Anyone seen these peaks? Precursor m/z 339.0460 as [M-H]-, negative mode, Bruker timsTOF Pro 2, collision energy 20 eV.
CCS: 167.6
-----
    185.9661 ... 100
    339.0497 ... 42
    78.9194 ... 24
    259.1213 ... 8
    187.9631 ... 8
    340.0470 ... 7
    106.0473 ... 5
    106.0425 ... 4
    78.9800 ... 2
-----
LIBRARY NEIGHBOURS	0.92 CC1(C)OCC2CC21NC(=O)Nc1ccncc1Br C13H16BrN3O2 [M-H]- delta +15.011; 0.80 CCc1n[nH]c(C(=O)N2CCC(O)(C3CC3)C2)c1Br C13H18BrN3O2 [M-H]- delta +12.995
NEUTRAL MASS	340.0535
FORMULA	C13H17BrN4O2
PRECURSOR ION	C13H16BrN4O2-
DIAGNOSTIC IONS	78.9194 = bromide
SMILES	O=C(NCc1ncc(Br)cn1)NC1CC12CCOCC2
